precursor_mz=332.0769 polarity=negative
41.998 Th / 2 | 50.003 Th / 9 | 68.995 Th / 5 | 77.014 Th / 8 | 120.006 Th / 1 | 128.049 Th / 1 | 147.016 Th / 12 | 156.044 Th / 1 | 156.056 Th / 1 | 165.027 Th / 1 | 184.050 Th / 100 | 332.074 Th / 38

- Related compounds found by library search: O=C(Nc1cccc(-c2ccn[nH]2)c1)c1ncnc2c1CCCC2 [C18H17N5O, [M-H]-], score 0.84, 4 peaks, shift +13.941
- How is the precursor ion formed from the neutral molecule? [M-H]-
- Best-fit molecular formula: C15H10F3N5O
- Putative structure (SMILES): O=C(Nc1ccc(-c2ccn[nH]2)cc1)c1nccc(C(F)(F)F)n1
- Which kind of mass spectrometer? Orbitrap ID-X
- Which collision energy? stepped or merged NCE 20/30/60
